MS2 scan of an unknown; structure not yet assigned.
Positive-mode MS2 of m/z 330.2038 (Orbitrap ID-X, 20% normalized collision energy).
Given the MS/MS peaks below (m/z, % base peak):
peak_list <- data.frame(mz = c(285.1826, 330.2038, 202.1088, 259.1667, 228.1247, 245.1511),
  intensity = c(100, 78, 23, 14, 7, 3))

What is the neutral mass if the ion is [M+H]+? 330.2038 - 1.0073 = 329.1965 Da.
Only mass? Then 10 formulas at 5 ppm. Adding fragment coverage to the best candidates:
C16H23N7O +0.3 ppm, 100%
C18H26F3NO -0.4 ppm, 80%
C12H28FN3O6 +0.9 ppm, 73%
C13H24FN7O2 -3.1 ppm, 68%
C15H27F4NO2 -3.9 ppm, 68%
Annotation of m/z 202.1088 as C10H12N5+ requires C16H23N7O; C18H26F3NO cannot supply it.
C16H23N7O explains the most fragment signal, so it is taken as the formula (+0.3 ppm, 9 rings plus double bonds).
Assigned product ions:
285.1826 C15H21N6+, loss of formamide (or NH3 + CO) (CH3NO)
259.1667 C13H19N6+, loss of C3H5NO
228.1247 C12H14N5+, loss of C4H10N2O
202.1088 C10H12N5+, loss of C6H12N2O
Compound: Cc1cc(-n2cccn2)nc(N2CCN(C(C)(C)C(N)=O)CC2)n1; Formula: C16H23N7O
